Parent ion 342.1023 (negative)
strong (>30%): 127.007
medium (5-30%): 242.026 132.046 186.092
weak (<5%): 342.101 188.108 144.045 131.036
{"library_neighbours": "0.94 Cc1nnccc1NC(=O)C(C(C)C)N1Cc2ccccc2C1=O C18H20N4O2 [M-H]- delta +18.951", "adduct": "[M-H]-", "neutral_mass": "343.1088", "formula": "C18H18ClN3O2", "rdbe": "11", "smiles": "CC(C)C(C(=O)Nc1cncc(Cl)c1)N1Cc2ccccc2C1=O", "name": "(2R)-N-(5-chloropyridin-3-yl)-3-methyl-2-(1-oxo-2,3-dihydro-1H-isoindol-2-yl)butanamide", "instrument": "Bruker timsTOF Pro 2", "collision_energy": "40 eV", "ccs": "185.2"}
